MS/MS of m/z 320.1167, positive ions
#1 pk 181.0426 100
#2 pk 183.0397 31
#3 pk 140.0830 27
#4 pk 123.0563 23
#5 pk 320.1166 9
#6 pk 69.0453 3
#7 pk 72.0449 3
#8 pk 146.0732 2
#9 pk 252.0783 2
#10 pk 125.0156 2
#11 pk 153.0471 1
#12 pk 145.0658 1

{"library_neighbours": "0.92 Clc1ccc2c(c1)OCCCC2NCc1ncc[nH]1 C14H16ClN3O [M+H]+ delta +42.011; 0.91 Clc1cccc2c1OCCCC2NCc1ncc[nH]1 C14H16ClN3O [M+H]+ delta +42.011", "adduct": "[M+H]+", "candidate_formulas": "C16H18ClN3O2 (+2.1 ppm), C14H14FN5O3 (+4.2 ppm), C12H16F3N5S (+4.9 ppm), C9H15ClFN9O (+6.9 ppm); 55 CHNOPSFCl formulas within 10 ppm", "formula": "C16H18ClN3O2", "precursor_ion": "C16H19ClN3O2+", "fragments": "181.0426 C10H10ClO+, 140.0830 C6H10N3O+, 69.0453 C3H5N2+", "smiles": "O=C(CCn1cccn1)NC1CCCOc2cc(Cl)ccc21", "instrument": "Bruker timsTOF Pro 2", "collision_energy": "20 eV", "ccs": "178.6"}
